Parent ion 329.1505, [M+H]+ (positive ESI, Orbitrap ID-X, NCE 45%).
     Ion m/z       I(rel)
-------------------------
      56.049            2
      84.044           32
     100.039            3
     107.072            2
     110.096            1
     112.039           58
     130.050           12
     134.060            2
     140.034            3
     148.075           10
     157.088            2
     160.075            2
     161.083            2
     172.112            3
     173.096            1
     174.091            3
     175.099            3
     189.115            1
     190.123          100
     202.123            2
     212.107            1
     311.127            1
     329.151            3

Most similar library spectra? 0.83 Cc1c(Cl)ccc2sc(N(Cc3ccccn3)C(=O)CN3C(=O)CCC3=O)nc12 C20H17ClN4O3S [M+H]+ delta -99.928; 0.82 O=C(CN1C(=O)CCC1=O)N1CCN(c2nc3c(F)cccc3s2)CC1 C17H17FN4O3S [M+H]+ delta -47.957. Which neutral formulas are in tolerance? C21H19F3 (-2.0 ppm), C18H20N2O4 (+2.8 ppm), C16H25FN2S2 (-3.3 ppm), C12H22F2N2O6 (-4.2 ppm); 24 CHNOPSFCl formulas within 5 ppm. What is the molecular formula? C18H20N2O4. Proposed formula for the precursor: C18H21N2O4+. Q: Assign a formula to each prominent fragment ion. 190.123 C12H16NO+, 112.039 C5H6NO2+, 84.044 C4H6NO+. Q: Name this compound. (2,2,4-trimethyl-1H-quinolin-6-yl) 2-(2,5-dioxopyrrolidin-1-yl)acetate. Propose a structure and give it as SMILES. c1cc2c(cc1OC(=O)CN1C(=O)CCC1=O)C(C)=CC(C)(C)N2.
